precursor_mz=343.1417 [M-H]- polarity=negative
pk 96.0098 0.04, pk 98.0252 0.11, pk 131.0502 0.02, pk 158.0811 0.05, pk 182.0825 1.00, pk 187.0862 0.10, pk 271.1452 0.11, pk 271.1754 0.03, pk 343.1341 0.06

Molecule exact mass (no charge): 344.1485. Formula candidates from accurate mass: C17H20N4O4 (+1.5 ppm), C15H25FN4S2 (-4.3 ppm), C19H27Cl2F (+4.6 ppm), C11H29N4O2PS2 (+5.9 ppm), C19H24ClF3 (-8.4 ppm); 63 CHNOPSFCl formulas within 10 ppm. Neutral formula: C17H20N4O4. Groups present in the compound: carboxylic acid; amide; benzene ring. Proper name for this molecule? 2-{1-[1-(3-methylphenyl)-1H-1,2,3-triazol-4-yl]-N-(oxan-4-yl)formamido}acetic acid. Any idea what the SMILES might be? C1CC(N(CC(=O)O)C(=O)c2cn(-c3cccc(C)c3)nn2)CCO1. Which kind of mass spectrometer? Bruker timsTOF Pro 2. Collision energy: stepped 20/40/60 eV. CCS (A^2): 188.3.
